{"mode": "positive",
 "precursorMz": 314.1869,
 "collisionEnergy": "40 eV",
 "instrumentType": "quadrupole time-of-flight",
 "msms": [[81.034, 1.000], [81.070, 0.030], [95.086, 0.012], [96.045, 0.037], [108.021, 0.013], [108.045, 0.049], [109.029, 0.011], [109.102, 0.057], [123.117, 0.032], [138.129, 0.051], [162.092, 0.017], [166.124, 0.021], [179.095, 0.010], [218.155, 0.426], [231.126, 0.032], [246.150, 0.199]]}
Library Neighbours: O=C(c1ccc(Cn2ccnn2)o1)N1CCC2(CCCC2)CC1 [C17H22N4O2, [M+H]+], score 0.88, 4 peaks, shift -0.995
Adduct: [M+H]+
Neutral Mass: 313.1790
Formula: C18H23N3O2
Fragments: 246.150 C15H20NO2+, 218.155 C14H20NO+, 81.034 C5H5O+
Smiles: CC1(C)CN(C(=O)c2ccc(Cn3cccn3)o2)C2CCCC21
